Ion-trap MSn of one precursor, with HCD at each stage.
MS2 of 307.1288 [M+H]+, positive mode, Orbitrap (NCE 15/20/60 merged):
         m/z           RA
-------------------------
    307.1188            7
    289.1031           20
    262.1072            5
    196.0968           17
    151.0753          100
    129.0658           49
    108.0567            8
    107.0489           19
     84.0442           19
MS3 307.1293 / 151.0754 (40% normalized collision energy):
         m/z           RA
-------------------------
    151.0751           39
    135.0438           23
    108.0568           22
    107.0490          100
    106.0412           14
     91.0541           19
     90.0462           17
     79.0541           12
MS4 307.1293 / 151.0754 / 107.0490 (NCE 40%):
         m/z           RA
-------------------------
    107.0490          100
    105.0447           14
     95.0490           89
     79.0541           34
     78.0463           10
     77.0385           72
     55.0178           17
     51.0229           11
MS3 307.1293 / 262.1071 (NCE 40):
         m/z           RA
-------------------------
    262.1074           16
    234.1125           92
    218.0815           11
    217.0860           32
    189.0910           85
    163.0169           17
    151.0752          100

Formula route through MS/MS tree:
C15H19N2O5+, minus C6H8N2O3 gives C9H11O2+, minus C2H4O gives C7H7O+
C15H19N2O5+, minus CH3NO gives C14H16NO4+
{"formula": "C15H18N2O5", "smiles": "O=C(Cc1ccc(OC)c(OC)c1)NC1CCC(=O)NC1=O"}
